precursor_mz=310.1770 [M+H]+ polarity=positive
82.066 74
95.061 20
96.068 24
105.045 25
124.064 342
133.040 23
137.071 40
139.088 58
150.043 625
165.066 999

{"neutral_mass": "309.1689", "formula": "C15H23N3O4", "fragments": "165.066 C8H9N2O2+; 150.043 C7H6N2O2+; 124.064 C6H8N2O+", "smiles": "C1C(OCC)CC1(O)CNC(=O)Nc1cc(C)cnc1OC", "instrument": "Bruker timsTOF Pro 2", "collision_energy": "40 eV", "ccs": "179.8"}
